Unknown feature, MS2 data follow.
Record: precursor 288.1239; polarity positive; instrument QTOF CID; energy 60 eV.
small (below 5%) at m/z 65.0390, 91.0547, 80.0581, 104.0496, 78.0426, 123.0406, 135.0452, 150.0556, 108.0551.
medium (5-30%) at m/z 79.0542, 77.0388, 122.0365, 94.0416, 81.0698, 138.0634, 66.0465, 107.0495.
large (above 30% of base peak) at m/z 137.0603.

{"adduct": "[M+H]+", "neutral_mass": "287.1158", "precursor_ion": "C16H18NO4+", "fragments": "137.0603 C8H9O2+; 122.0365 C7H6O2+; 107.0495 C7H7O+; 94.0416 C6H6O+; 81.0698 C6H9+; 79.0542 C6H7+; 77.0388 C6H5+; 66.0465 C5H6+", "diagnostic_ions": "77.0388 = phenyl", "formula": "C16H17NO4", "rdbe": "9", "groups": "carboxylic acid; amide; benzene ring; furan", "name": "3-(5-ethyl-3-methylfuran-2-amido)-4-methylbenzoic acid", "smiles": "CCc1cc(C)c(C(=O)Nc2cc(C(=O)O)ccc2C)o1"}
